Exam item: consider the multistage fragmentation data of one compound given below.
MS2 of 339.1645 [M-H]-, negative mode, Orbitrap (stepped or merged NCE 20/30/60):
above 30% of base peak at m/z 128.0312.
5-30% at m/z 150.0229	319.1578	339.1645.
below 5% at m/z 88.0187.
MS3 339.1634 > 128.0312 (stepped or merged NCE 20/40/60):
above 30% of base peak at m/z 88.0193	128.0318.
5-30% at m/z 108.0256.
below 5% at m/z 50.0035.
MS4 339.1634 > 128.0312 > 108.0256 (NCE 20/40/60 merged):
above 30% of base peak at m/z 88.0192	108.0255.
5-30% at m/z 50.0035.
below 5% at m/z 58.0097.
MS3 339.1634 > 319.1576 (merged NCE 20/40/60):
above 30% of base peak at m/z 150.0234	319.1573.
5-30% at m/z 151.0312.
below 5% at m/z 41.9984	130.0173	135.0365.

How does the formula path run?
C16H21F2N4O2- -(C10H17N3O2)-> C6H4F2N- -(FH)-> C6H3FN-
C16H21F2N4O2- -(FH)-> C16H20FN4O2-
FORMULA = C16H22F2N4O2
SMILES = CN(C)C(=O)N1CCC(CNC(=O)Nc2c(F)cccc2F)CC1
